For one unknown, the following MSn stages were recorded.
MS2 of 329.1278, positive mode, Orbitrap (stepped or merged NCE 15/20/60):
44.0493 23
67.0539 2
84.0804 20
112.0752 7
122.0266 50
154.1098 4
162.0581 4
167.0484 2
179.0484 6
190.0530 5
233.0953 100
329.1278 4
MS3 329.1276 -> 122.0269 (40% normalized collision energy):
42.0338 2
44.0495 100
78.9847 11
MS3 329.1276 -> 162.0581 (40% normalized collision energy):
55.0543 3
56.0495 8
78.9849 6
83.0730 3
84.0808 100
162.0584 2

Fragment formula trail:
C13H21N4O4S+ -(C10H13N3O2)-> C3H8NO2S+
- Precursor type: [M+H]+
- Neutral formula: C13H20N4O4S
- Assigned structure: CN(CC(=O)N1CCCC(Oc2cccnn2)C1)S(C)(=O)=O
